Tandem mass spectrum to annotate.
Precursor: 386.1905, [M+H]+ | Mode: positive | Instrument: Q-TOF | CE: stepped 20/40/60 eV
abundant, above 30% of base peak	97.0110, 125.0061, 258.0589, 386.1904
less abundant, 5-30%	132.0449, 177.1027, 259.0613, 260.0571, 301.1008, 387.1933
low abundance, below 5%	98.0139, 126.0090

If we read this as [M+H]+, the neutral should be 386.1905 - 1.0073 = 385.1832 Da.
Of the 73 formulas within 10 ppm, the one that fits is C21H27N3O2S (+2.1 ppm, RDBE 10).
Sub-formulas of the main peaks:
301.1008 C16H17N2O2S+, loss of piperidine (C5H11N)
258.0589 C14H12NO2S+, loss of C7H16N2
177.1027 C10H13N2O+, loss of C11H15NOS
132.0449 C8H6NO+, loss of C13H22N2OS
125.0061 C6H5OS+, loss of C15H23N3O
97.0110 C5H5S+, loss of C16H23N3O2
Bond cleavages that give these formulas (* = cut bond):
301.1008 *Cc1ccc(C(=O)NCc2cccc(C(=O)NCC)c2)s1
258.0589 *Cc1ccc(C(=O)NCc2cccc(C(*)=O)c2)s1
177.1027 *NCc1cccc(C(=O)NCC)c1
125.0061 *Cc1ccc(C(*)=O)s1
The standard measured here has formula C21H27N3O2S and structure CCNC(=O)c1cccc(CNC(=O)c2ccc(CN3CCCCC3)s2)c1.
